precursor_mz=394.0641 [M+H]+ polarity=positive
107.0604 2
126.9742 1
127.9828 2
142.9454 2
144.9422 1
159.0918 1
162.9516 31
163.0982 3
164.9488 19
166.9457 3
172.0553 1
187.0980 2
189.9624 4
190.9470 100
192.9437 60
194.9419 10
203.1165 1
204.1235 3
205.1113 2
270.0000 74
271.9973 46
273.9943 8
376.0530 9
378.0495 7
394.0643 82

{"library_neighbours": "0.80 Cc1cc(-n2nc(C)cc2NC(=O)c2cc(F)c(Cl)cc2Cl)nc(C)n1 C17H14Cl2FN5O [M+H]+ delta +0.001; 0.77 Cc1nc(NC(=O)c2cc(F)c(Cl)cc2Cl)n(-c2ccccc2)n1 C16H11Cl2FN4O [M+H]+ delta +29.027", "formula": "C17H14Cl2FN5O", "fragments": "376.0530 C17H13Cl2FN5+, 270.0000 C11H7Cl2FN3+, 190.9470 C7H2Cl2FO+, 189.9624 C7H3Cl2FN+, 162.9516 C6H2Cl2F+", "smiles": "Cc1cc(C)nc(-n2nc(C)cc2NC(=O)c2cc(F)c(Cl)cc2Cl)n1", "name": "2,4-dichloro-N-[1-(4,6-dimethylpyrimidin-2-yl)-3-methyl-1H-pyrazol-5-yl]-5-fluorobenzamide", "instrument": "Bruker timsTOF Pro 2", "collision_energy": "20/40/60 eV combined", "ccs": "188.0"}
